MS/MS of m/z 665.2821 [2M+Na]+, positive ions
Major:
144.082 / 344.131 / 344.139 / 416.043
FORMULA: C19H19N3O2
SMILES: COc1cc(NC(=O)c2ccn(-c3ccccc3)n2)c(C)cc1C
INSTRUMENT: Bruker timsTOF Pro 2
COLLISION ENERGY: 40/60 eV combined
CCS: 251.7
